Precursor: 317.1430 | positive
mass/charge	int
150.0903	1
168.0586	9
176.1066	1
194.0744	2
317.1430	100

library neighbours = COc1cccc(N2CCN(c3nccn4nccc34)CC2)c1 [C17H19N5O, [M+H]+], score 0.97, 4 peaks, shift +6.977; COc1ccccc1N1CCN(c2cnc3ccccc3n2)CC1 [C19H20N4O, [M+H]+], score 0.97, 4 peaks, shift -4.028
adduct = [M+H]+
candidate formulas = C16H20N4OS (-0.2 ppm), C16H26ClO2P (-0.5 ppm), C11H24O10 (-3.9 ppm), C13H26F2O2S2 (+4.7 ppm); 23 CHNOPSFCl formulas within 5 ppm
formula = C16H20N4OS
precursor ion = C16H21N4OS+
fragments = 168.0586 C7H10N3S+
smiles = COc1ccccc1N1CCN(c2nnc(C3CC3)s2)CC1
instrument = Orbitrap ID-X
collision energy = NCE 20
